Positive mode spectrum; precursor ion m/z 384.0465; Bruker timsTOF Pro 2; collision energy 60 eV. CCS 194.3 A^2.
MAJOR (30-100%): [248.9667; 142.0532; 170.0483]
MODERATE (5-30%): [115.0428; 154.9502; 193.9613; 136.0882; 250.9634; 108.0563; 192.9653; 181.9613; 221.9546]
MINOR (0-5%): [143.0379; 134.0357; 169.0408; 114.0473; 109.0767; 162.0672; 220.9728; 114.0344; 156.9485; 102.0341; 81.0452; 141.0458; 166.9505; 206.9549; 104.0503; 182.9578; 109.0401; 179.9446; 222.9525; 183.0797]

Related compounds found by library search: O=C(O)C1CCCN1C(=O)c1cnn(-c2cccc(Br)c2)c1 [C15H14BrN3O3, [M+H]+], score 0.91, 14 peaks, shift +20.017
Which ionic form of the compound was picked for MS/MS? [M+H]+
Neutral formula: C17H14BrN5O
Which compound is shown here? 1-(3-bromophenyl)-N-(2-cyclopropylpyrimidin-5-yl)-1H-pyrazole-4-carboxamide
What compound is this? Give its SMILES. O=C(Nc1cnc(C2CC2)nc1)c1cnn(-c2cccc(Br)c2)c1
